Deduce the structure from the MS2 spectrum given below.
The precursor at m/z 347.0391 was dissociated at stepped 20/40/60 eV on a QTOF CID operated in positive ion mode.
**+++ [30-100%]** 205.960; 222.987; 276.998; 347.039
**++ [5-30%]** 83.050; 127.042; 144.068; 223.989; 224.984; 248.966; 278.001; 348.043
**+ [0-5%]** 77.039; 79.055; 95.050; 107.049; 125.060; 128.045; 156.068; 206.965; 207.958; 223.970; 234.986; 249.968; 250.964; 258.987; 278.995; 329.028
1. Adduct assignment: [M+H]+
2. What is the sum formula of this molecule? C16H15BrN2O2
3. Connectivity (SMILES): O=C(Nc1nccc2cc(Br)ccc12)C1CC12CCOC2
